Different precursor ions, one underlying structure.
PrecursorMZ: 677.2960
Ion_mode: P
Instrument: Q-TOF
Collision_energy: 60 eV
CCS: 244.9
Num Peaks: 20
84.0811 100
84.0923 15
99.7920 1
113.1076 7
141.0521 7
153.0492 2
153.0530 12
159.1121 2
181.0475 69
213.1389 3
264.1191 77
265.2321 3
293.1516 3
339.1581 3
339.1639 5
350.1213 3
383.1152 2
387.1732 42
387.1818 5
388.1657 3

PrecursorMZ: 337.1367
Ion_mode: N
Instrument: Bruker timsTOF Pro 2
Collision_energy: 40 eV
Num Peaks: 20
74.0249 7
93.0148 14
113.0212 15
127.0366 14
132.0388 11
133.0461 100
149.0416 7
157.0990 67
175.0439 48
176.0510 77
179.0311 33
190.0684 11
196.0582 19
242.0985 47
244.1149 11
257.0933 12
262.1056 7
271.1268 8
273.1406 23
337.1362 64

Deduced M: 338.1444 from 677.2960 as [2M+H]+, 338.1440 from 337.1367 as [M-H]-.
1. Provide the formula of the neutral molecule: C17H20F2N2O3
2. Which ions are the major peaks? from the [M-H]- precursor, 242.0985 C15H13FNO-, 179.0311 C10H5F2O-, 175.0439 C10H6FNO-, 157.0990 C7H13N2O2-, 133.0461 C9H6F-
3. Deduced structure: C1N(C(=O)C2CC2c2ccc(F)cc2F)CCC1(C)NCC(=O)O
